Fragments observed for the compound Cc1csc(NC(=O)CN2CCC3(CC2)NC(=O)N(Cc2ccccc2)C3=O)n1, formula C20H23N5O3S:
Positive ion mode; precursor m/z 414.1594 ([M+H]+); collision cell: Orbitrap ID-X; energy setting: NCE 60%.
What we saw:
# TALL (above 30% of base peak)
272.1394 [C15H18N3O2+], 91.0538 [C7H7+]
# MEDIUM (5-30%)
194.0921 [C9H12N3O2+], 70.0647 [C4H8N+]
# SHORT (below 5%)
115.0319 [C4H7N2S+], 42.0336 [C2H4N+]
